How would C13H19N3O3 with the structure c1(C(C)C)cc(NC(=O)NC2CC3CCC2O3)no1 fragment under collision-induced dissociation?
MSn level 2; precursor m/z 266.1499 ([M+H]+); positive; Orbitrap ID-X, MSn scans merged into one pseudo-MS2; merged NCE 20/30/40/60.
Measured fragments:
strong (>30%): 114.0912 153.0657 266.1498 127.0865 96.0807 79.0541
medium (5-30%): 170.0924 55.0541 72.0806 69.9922 97.0647 69.0082 70.0650 95.0490 82.0650 67.0541
weak (<5%): 68.0493 81.0571 72.0442 41.0385
